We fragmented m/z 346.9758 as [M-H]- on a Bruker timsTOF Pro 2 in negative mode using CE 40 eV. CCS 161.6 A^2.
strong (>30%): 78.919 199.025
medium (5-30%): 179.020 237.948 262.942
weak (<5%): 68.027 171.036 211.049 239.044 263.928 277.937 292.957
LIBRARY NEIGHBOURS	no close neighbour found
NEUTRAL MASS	347.9834
FORMULA	C11H8BrF3N4O
FRAGMENTS	237.948 C7H4BrF3N-; 78.919 Br-; 68.027 C2H2N3-
DIAGNOSTIC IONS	78.919 = bromide
SMILES	O=C(Cn1ccnn1)Nc1ccc(Br)c(C(F)(F)F)c1
